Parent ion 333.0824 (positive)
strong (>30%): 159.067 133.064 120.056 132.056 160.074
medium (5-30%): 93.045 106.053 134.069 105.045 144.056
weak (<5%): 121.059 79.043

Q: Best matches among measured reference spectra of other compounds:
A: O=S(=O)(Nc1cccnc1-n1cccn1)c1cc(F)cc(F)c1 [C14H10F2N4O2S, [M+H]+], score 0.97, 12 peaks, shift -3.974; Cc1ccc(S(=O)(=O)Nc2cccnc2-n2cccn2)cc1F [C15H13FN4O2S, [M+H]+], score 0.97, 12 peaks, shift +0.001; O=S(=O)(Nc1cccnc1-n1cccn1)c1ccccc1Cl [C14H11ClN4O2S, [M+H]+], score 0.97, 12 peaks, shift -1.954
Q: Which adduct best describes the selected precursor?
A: [M+H]+
Q: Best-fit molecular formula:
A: C15H13FN4O2S
Q: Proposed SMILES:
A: c1ccc(NS(=O)(=O)c2cc(F)ccc2C)c(-n2cccn2)n1
Q: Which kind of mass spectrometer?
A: Bruker timsTOF Pro 2
Q: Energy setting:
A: 60 eV
Q: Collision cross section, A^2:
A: 164.9
